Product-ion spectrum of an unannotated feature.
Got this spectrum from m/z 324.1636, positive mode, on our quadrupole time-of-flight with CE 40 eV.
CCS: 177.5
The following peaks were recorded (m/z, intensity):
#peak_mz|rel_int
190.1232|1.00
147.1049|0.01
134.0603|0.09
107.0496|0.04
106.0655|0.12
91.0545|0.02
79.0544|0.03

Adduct [M+H]+ -> M = 324.1636 - 1.0073 = 323.1563 Da
10 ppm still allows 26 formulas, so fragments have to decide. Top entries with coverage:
C17H23ClFN3 -0.4 ppm, 100%
C15H19F2N5O +1.7 ppm, 100%
C17H25NO3S +2.5 ppm, 100%
C18H18FN5 +5.3 ppm, 100%
C14H21N5O4 -9.4 ppm, 100%
The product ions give C17H25NO3S and C18H18FN5 the same support; formula: C17H25NO3S (+2.5 ppm, RDBE 6).
Taking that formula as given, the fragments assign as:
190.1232 C12H16NO+, loss of C5H10O2S
134.0603 C8H8NO+, loss of C9H18O2S
106.0655 C7H8N+, loss of C10H18O3S
79.0544 C6H7+, loss of C11H19NO3S
Fragment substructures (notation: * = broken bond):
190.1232 *Cc1cccc(NC(=O)C(C)(C)C)c1
134.0603 *Cc1cccc(NC(*)=O)c1
106.0655 *Cc1cccc(N*)c1
79.0544 *c1cccc(*)c1
Output: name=2,2-dimethyl-N-{3-[(oxane-4-sulfinyl)methyl]phenyl}propanamide; formula=C17H25NO3S; smiles=CC(C)(C)C(=O)Nc1cccc(CS(=O)C2CCOCC2)c1
